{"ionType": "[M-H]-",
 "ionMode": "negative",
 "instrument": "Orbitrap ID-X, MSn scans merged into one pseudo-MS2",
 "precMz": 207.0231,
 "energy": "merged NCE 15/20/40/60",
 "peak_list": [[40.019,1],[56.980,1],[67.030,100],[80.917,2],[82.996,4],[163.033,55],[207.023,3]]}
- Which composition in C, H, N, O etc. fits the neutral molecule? C9H8N2O2S
- Structure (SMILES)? O=C(O)c1cc(Cn2cccn2)cs1
